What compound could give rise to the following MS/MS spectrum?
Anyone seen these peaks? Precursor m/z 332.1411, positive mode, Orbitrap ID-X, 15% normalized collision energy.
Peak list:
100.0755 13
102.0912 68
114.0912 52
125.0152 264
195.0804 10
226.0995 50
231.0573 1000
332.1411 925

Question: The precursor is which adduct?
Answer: [M+H]+
Question: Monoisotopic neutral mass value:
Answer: 331.1339
Question: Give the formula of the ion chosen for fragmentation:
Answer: C19H23ClNO2+
Question: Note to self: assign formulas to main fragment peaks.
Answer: 231.0573 C14H12ClO+, 125.0152 C7H6Cl+, 102.0912 C5H12NO+
Question: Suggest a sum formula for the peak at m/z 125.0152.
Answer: C7H6Cl+
Question: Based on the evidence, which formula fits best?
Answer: C19H22ClNO2
Question: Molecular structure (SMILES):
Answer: Clc1ccc(COc2ccccc2CNCC2CCCO2)cc1
